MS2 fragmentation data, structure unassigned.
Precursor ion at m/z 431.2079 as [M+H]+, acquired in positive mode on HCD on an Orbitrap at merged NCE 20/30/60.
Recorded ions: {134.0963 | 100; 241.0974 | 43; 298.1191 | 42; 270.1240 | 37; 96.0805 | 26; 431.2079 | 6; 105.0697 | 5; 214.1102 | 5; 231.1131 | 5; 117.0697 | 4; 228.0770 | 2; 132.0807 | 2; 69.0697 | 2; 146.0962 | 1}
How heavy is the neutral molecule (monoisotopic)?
430.2005
Identify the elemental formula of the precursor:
C25H27N4O3+
Formula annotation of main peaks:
298.1191 C16H16N3O3+, 270.1240 C15H16N3O2+, 241.0974 C14H13N2O2+, 134.0963 C9H12N+, 105.0697 C8H9+
Assignment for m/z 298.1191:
C16H16N3O3+
Product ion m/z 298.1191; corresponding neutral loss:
C9H11N
Neutral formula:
C25H26N4O3
RDBE:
15
Groups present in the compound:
amide, benzene ring, pyrimidine
Top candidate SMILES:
c12ccccc1CCN(C(=O)CNC(=O)c1ccc3c(=O)n4c(nc3c1)CCCCC4)C2
